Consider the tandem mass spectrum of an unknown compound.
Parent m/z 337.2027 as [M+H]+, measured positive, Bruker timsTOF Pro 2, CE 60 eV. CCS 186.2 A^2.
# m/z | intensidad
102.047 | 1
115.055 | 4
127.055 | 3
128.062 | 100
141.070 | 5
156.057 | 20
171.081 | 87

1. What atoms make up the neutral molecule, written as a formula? C20H24N4O
2. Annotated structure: COc1ccc2cc(CN3CCC(c4nncn4C)CC3)ccc2c1
